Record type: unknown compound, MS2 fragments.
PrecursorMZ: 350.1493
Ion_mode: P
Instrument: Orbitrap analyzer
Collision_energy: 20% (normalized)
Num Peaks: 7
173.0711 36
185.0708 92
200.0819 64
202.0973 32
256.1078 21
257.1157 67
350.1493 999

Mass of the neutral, [M+H]+ basis: 350.1493 - 1.0073 = 349.1420 Da
Candidates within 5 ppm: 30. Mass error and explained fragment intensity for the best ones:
C15H20ClN7O +0.7 ppm, 100%
C14H20N7O2P +1.2 ppm, 100%
C20H19N3O3 -1.8 ppm, 100%
C13H16FN9O2 +2.6 ppm, 100%
C13H19N9OS -3.7 ppm, 100%
Candidate C20H19N3O3 preferred (-1.8 ppm, RDBE 13); candidates such as C15H20ClN7O achieve the same coverage only with more heteroatom kinds.
Reading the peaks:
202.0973 C11H12N3O+, loss of C9H8O2
200.0819 C11H10N3O+, loss of C9H10O2
185.0708 C11H9N2O+, loss of C9H11NO2
173.0711 C10H9N2O+, loss of C10H11NO2
Record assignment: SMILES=CC(Oc1ccccc1)C(=O)N1CCc2nc3ccccn3c(=O)c2C1; formula=C20H19N3O3
